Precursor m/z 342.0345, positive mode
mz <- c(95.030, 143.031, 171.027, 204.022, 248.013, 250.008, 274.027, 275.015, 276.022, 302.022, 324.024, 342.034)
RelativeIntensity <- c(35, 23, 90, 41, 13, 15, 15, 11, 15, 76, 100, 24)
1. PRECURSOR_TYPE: [M+H]+
2. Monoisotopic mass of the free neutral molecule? 341.0266
3. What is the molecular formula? C15H10ClF2NO4
4. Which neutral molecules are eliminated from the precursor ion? H2O (water) to 324.024
5. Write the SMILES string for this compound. O=C(Nc1ccc(Cl)c(C(=O)O)c1)c1cccc(OC(F)F)c1
6. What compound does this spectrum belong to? 2-chloro-5-[3-(difluoromethoxy)benzamido]benzoic acid
7. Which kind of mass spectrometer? Bruker timsTOF Pro 2
8. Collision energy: stepped 20/40/60 eV
9. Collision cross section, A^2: 179.2
